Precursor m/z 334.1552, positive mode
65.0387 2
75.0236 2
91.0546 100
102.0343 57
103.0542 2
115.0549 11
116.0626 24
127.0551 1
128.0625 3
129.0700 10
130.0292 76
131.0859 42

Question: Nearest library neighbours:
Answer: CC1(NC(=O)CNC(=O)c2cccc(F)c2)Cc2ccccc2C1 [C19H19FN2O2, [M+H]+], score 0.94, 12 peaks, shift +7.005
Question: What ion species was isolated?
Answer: [M+H]+
Question: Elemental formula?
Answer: C20H19N3O2
Question: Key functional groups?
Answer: amide; nitrile; benzene ring
Question: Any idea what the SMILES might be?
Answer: CC1(NC(=O)CNC(=O)c2ccc(C#N)cc2)Cc2ccccc2C1
Question: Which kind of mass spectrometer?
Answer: Bruker timsTOF Pro 2
Question: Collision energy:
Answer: 60 eV
Question: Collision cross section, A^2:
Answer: 190.7
